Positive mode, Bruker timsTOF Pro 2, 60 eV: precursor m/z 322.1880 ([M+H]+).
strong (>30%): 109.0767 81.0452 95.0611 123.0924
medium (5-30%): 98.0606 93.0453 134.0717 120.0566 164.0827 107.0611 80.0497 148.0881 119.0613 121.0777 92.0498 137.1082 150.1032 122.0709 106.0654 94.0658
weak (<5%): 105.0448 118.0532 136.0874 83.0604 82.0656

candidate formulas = C15H23N5O3 (+2.0 ppm), C13H25F2N5S (+2.6 ppm), C13H28N3O4P (-3.2 ppm), C15H23F4N3 (-6.5 ppm); 16 CHNOPSFCl formulas within 10 ppm
formula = C15H23N5O3
fragments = 109.0767 C6H9N2+; 95.0611 C5H7N2+; 81.0452 C4H5N2+
rdbe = 7
smiles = CCn1cc(C2CN(Cc3nc(CCOC)no3)CCO2)cn1
name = 2-(1-ethyl-1H-pyrazol-4-yl)-4-{[3-(2-methoxyethyl)-1,2,4-oxadiazol-5-yl]methyl}morpholine
